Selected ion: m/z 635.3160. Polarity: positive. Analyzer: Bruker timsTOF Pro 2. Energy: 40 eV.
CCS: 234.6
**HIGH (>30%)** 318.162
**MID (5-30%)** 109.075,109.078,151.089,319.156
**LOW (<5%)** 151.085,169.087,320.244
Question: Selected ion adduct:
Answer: [2M+H]+
Question: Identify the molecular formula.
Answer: C17H20FN3O2
Question: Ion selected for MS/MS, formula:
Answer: C34H41F2N6O4+
Question: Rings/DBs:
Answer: 9
Question: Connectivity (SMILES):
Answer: Cc1n[nH]c(C)c1CCC(=O)N1CCOc2ccc(F)cc2C1
